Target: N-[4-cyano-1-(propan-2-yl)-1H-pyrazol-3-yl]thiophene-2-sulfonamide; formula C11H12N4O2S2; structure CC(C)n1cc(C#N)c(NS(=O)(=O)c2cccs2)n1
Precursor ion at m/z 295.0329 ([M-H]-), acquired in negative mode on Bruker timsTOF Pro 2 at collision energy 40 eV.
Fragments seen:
64.007 = 5,
82.996 = 100 "C4H3S-",
90.010 = 74 "C4N3-",
91.017 = 15,
106.028 = 3,
146.958 = 70 "C4H3O2S2-",
188.017 = 37,
252.986 = 23 "C8H5N4O2S2-",
295.032 = 2 "C11H11N4O2S2-"
CCS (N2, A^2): 165.6
